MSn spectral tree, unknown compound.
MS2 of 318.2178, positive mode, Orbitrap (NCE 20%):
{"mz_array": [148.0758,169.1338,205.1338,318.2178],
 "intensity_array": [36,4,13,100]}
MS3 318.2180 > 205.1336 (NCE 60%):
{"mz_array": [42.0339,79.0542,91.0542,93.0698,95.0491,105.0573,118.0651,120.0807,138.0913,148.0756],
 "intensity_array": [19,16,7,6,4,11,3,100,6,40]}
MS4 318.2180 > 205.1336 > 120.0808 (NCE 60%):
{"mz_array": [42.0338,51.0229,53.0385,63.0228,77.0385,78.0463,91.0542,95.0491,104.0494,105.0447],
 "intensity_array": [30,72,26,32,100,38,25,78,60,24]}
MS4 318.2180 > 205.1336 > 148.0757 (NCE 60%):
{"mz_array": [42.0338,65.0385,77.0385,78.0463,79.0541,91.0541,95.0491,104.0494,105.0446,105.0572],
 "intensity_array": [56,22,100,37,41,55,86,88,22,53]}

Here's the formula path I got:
C18H28N3O2+ -(C6H11NO)-> C12H17N2O+ -(C4H7NO)-> C8H10N+
C18H28N3O2+ -(C6H11NO)-> C12H17N2O+ -(C3H7N)-> C9H10NO+
{"adduct": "[M+H]+", "formula": "C18H27N3O2", "smiles": "C1COCC1N1CCCN(C(=O)c2cccc(N(C)C)c2)CC1"}
